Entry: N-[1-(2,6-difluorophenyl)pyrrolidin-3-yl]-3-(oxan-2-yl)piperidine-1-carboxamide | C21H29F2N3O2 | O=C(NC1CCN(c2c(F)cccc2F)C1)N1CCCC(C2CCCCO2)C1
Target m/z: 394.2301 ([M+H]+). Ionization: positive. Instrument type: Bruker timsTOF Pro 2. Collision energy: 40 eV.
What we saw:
(110.097 61) "C7H12N+"
(151.112 189) "C10H15O+"
(152.144 64) "C10H18N+"
(166.123 66) "C10H16NO+"
(168.139 144) "C10H18NO+"
(170.154 637) "C10H20NO+"
(178.123 91) "C11H16NO+"
(180.062 72) "C10H8F2N+"
(182.078 534) "C10H10F2N+"
(196.134 168) "C11H18NO2+"
(197.053 97) "C9H7F2N2O+"
(225.084 999) "C11H11F2N2O+"
Ion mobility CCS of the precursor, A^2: 191.9
